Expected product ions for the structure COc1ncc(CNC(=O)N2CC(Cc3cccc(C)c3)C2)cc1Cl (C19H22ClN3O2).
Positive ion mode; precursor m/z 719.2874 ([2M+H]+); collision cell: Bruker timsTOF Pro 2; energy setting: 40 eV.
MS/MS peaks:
143.0864/12[C11H11+] 144.0215/6[C6H7ClNO+] 145.1019/8[C11H13+] 156.0214/7[C7H7ClNO+] 162.1280/5[C11H16N+] 217.1340/9[C13H17N2O+] 360.1478/100[C19H23ClN3O2+]
